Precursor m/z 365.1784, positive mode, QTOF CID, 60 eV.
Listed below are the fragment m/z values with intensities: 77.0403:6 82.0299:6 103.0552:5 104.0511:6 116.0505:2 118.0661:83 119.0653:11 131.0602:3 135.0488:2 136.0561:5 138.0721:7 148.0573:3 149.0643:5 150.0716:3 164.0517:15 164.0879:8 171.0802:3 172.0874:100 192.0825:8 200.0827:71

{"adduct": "[M+H]+", "neutral_mass": "364.1699", "precursor_ion": "C21H22FN4O+", "formula": "C21H21FN4O", "smiles": "C(C(=O)N1CCCc2c(F)ccc(C)c21)c1nnc(-c2ccccc2)n1C"}
